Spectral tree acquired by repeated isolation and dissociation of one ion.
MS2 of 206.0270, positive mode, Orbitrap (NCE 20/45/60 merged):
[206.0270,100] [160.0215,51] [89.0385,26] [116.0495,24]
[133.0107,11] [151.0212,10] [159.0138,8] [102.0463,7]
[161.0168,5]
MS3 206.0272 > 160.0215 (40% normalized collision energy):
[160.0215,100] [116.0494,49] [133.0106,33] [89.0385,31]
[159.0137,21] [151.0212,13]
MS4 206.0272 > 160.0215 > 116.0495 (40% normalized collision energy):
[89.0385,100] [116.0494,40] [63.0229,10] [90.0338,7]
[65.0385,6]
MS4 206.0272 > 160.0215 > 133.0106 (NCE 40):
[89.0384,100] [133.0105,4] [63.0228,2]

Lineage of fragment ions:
C10H8NO2S+ -(CH2O2)-> C9H6NS+ -(CS)-> C8H6N+
C10H8NO2S+ -(CH2O2)-> C9H6NS+ -(CHN)-> C8H5S+
{"adduct": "[M+H]+", "formula": "C10H7NO2S", "name": "4-PHENYLTHIAZOLE-2-CARBOXYLIC ACID", "smiles": "O=C(O)c1nc(-c2ccccc2)cs1"}
